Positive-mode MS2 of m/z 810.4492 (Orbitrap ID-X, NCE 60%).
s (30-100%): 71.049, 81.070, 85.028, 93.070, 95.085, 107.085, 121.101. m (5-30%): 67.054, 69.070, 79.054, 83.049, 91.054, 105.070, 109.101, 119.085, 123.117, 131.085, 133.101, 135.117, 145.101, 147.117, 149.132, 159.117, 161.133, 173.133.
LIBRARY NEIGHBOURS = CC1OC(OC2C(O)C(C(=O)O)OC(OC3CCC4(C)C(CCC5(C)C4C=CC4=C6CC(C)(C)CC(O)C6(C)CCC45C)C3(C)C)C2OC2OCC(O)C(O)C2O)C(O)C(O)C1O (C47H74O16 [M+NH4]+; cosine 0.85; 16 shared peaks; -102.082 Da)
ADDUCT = [M+NH4]+
NEUTRAL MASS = 792.4144
FORMULA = C38H64O17
FRAGMENTS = 107.085 C8H11+; 95.085 C7H11+; 85.028 C4H5O2+; 81.070 C6H9+; 71.049 C4H7O+
RDBE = 7
CLASS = Terpene glycosides
SMILES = CC1OC(OC2C(CO)OC(OC3CCC4(C)C5CCC(C)(C(CO)OC6OC(CO)C(O)C(O)C6O)CC5=CCC4C3(C)C)C(O)C2O)C(O)C(O)C1O
